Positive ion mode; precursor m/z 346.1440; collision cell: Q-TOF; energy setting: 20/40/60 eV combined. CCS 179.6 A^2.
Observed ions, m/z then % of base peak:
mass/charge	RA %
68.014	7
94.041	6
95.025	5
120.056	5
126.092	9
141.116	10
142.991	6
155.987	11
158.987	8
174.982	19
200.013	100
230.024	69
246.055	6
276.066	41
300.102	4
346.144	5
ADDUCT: [M+H]+
FORMULA: C14H23N3O5S
SMILES: CCOC(=O)c1cn[nH]c1S(=O)(=O)N1CCOC(C(C)(C)C)C1
